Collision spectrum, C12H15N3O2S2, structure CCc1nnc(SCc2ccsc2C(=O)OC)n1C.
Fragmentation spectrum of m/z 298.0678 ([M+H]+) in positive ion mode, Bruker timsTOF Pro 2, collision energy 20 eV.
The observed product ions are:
155.017(1000) <C7H7O2S+>
298.068(252) <C12H16N3O2S2+>
266.042(75) <C11H12N3OS2+>
125.006(63) <C6H5OS+>
157.013(47)
